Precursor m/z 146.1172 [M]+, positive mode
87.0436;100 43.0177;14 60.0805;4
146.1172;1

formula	C7H16NO2+
np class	Fatty acids > Fatty esters
smiles	CC(=O)OCC[N+](C)(C)C
name	acetylcholine
instrument	Orbitrap ID-X
collision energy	NCE 30%
